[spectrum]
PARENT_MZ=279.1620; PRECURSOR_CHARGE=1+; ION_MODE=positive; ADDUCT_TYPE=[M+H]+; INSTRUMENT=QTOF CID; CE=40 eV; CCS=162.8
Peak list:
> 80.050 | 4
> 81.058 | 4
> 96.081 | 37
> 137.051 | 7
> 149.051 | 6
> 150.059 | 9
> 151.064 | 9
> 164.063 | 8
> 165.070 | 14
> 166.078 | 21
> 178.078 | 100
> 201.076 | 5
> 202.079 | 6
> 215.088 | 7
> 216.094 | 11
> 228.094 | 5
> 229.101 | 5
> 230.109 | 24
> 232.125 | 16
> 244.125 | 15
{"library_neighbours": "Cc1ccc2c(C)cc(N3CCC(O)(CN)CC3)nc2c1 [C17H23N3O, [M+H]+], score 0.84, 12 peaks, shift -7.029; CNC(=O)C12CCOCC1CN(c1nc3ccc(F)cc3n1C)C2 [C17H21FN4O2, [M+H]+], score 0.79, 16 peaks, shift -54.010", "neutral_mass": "278.1543", "formula": "C14H19FN4O", "fragments": "232.125 C13H15FN3+; 230.109 C13H13FN3+; 178.078 C9H9FN3+; 166.078 C8H9FN3+; 96.081 C6H10N+", "smiles": "n1c(N2CCC(O)(CN)CC2)n(C)c2cc(F)ccc12"}
